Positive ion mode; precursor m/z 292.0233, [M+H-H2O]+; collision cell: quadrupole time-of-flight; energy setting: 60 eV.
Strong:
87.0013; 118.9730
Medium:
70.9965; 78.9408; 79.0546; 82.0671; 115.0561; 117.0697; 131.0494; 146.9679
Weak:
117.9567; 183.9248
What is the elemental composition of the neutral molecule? C11H16ClNO3S2. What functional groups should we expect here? alcohol, sulfonamide, piperidine, thiophene, aryl chloride. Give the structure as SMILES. Cc1cc(S(=O)(=O)N2CCCC(C)(O)C2)sc1Cl. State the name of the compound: 1-[(5-chloro-4-methylthiophen-2-yl)sulfonyl]-3-methylpiperidin-3-ol.
